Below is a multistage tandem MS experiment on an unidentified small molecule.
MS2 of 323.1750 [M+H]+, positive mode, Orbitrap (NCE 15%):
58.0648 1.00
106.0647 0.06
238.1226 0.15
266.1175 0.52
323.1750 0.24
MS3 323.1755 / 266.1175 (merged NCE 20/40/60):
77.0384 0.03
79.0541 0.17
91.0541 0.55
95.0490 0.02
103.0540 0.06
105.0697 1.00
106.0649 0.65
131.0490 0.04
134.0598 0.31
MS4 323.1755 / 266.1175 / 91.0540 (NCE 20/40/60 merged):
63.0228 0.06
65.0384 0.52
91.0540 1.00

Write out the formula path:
C20H23N2O2+, minus C3H7N gives C17H16NO2+, minus C10H9NO2 gives C7H7+
{"formula": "C20H22N2O2", "smiles": "O=C(CCc1ccccc1)Nc1ccc(CC(=O)NC2CC2)cc1"}
